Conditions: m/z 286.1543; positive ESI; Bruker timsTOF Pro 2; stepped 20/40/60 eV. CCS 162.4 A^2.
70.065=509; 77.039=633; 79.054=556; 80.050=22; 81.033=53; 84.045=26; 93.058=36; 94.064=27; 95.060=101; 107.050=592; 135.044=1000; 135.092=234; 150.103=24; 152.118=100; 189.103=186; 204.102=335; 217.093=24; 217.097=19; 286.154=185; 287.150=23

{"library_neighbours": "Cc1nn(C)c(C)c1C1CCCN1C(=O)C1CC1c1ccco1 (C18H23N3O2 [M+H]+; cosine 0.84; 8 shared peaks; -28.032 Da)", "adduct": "[M+H]+", "formula": "C16H19N3O2", "diagnostic_ions": "70.065 = pyrrolinium (proline/pyrrolidine immonium)", "groups": "amide, pyrrolidine, furan, pyrazole", "smiles": "Cn1cc(C2CCCN2C(=O)C2CC2c2ccco2)cn1"}
